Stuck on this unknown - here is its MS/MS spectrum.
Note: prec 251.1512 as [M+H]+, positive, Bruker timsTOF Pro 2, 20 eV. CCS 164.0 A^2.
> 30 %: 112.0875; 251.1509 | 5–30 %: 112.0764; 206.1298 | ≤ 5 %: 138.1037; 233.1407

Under [M+H]+, neutral M equals 251.1512 - 1.0073 = 250.1439 Da.
Searched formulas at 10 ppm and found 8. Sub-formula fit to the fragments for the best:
C9H19FN4O3 -0.8 ppm, 100%
C10H23N2O3P -2.8 ppm, 100%
C12H18N4O2 +3.8 ppm, 100%
C7H19ClN8 +7.2 ppm, 90%
Equal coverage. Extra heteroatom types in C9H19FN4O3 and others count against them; C12H18N4O2 stands (+3.8 ppm, RDBE 6).
Breaking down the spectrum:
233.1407 C12H17N4O+, loss of water (H2O)
206.1298 C11H16N3O+, loss of formamide (or NH3 + CO) (CH3NO)
112.0875 C5H10N3+, loss of C7H9NO2
112.0764 C6H10NO+, loss of C6H9N3O
All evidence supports C12H18N4O2 with the connectivity Cc1cc(NC(=O)C2CC(C)CC(=O)N2)nn1C.
